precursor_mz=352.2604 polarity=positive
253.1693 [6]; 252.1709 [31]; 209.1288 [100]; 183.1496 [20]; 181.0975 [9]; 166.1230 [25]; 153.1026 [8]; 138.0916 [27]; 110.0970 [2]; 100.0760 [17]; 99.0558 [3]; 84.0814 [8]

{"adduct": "[M+H]+", "formula": "C19H33N3O3", "fragments": "252.1709 C13H22N3O2+; 209.1288 C11H17N2O2+; 138.0916 C8H12NO+", "diagnostic_ions": "84.0814 = tetrahydropyridinium (piperidine type)", "smiles": "O=C(NCCOC1CCCCC1)N1CCC(N2CCCCC2=O)CC1", "instrument": "Bruker timsTOF Pro 2", "collision_energy": "40 eV", "ccs": "189.2"}
